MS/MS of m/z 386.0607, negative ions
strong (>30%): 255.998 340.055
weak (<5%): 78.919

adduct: [M+HCOO]-
neutral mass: 341.0627
formula: C15H20BrNO3
fragments: 340.055 C15H19BrNO3-; 255.998 C10H11BrNO2-; 78.919 Br-
neutral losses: CH2O2 (formic acid from the adduct) to 340.055
diagnostic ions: 78.919 = bromide
groups: amide, alcohol, methoxy, benzene ring, aryl bromide
smiles: COc1cc(Br)cc(CNC(=O)CC2(O)CCCC2)c1
instrument: Bruker timsTOF Pro 2
collision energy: 20 eV
ccs: 180.8
